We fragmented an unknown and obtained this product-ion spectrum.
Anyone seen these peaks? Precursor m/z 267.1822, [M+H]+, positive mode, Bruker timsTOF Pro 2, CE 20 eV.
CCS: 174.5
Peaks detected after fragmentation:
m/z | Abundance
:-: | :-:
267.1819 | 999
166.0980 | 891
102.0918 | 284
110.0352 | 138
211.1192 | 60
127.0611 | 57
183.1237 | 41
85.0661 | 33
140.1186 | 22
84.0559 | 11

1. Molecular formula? C13H22N4O2
2. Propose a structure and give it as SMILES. CC(C)Cn1cc(NC(=O)NC2CCOCC2)cn1
